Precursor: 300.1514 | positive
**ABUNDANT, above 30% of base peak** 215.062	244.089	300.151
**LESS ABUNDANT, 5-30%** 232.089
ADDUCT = [M+H]+
FORMULA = C17H18FN3O
FRAGMENTS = 244.089 C13H11FN3O+; 232.089 C12H11FN3O+; 215.062 C12H8FN2O+
SMILES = CC1(C)CCN1C(=O)c1cccnc1Nc1cccc(F)c1
NAME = 3-(2,2-dimethylazetidine-1-carbonyl)-N-(3-fluorophenyl)pyridin-2-amine
INSTRUMENT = Bruker timsTOF Pro 2
COLLISION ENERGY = 20 eV
CCS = 174.8
